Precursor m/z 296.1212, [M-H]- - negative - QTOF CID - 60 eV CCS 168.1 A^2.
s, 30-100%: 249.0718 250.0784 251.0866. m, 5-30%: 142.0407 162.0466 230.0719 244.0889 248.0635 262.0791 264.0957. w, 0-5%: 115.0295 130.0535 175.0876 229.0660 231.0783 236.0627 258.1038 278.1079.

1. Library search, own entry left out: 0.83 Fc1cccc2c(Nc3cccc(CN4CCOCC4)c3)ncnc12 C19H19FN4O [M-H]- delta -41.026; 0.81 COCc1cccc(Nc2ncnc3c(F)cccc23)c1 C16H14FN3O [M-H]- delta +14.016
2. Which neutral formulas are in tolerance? C17H16FN3O (+2.5 ppm), C7H17F2N9S (-3.7 ppm), C7H14F3N9O (+3.8 ppm), C20H15N3 (+6.3 ppm), C12H16F5N3 (+6.9 ppm); 26 CHNOPSFCl formulas within 10 ppm
3. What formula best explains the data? C17H16FN3O
4. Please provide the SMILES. OCCCc1cccc(Nc2ncnc3c(F)cccc23)c1
